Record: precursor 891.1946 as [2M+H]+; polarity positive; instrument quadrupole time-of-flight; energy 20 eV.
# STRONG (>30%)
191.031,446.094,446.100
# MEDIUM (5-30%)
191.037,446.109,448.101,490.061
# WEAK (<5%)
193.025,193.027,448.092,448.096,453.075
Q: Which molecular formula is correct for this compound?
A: C21H20FN3O3S2
